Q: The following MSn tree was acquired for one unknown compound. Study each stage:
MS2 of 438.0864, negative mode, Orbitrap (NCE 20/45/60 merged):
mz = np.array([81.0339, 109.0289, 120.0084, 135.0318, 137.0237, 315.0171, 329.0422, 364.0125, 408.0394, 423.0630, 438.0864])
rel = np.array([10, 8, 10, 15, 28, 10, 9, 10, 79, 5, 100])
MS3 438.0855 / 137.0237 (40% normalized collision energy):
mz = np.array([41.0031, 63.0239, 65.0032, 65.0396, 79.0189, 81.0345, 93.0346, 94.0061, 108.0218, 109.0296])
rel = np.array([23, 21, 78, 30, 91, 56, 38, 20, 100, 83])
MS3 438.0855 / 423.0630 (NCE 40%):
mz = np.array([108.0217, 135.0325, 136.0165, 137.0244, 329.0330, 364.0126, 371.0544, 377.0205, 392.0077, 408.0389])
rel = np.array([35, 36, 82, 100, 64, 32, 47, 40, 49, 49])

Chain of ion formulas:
C22H17ClN3O5-, minus CH3 gives C21H14ClN3O5-
Precursor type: [M-H]-. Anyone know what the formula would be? C22H18ClN3O5. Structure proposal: COc1cc(C(=O)Nc2ccc(Cl)c(-c3nc4ncccc4o3)c2)cc(OC)c1OC.
